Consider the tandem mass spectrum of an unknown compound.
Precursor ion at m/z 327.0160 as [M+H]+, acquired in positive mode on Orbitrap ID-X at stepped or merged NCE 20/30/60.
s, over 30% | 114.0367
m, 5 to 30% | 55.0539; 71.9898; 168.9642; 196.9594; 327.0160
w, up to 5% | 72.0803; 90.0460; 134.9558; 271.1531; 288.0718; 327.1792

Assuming [M+H]+, subtracting the adduct gives 327.0160 - 1.0073 = 326.0087 Da for the neutral.
Elemental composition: C13H15BrN2OS, -0.4 ppm, RDBE 7.
Top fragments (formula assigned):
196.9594 C8H6BrO+, loss of C5H10N2S
168.9642 C7H6Br+, loss of C6H10N2OS
114.0367 C5H8NS+, loss of C8H8BrNO
71.9898 C2H2NS+, loss of C11H14BrNO
55.0539 C4H7+, loss of C9H9BrN2OS
These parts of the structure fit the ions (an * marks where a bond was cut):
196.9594 *C(=O)c1ccc(C)c(Br)c1
168.9642 *c1ccc(C)c(Br)c1
114.0367 *C(=S)N1CCCC1
55.0539 *CCCC*
The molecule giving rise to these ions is Cc1ccc(C(=O)NC(=S)N2CCCC2)cc1Br (C13H15BrN2OS).
